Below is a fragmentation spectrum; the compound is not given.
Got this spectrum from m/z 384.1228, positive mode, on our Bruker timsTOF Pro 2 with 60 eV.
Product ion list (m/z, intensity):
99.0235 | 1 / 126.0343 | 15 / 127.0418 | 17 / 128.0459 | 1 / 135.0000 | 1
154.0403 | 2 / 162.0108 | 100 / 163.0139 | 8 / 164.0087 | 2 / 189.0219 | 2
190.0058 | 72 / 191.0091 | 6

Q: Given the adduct [M+H]+, what is the neutral mass? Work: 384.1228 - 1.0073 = 383.1155 Da.
Of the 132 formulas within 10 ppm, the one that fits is C19H18ClN5O2 (+1.6 ppm, RDBE 13).
Annotated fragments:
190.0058 C10H5ClNO+, loss of C9H14N4O
162.0108 C9H5ClN+, loss of C10H14N4O2
127.0418 C9H5N+, loss of C10H14ClN4O2
126.0343 C9H4N+, loss of C10H15ClN4O2
Answer: 5-chloro-8-[4-(6-methoxypyrimidin-4-yl)piperazine-1-carbonyl]quinoline; C19H18ClN5O2; C1CN(c2cc(OC)ncn2)CCN1C(=O)c1ccc(Cl)c2cccnc12
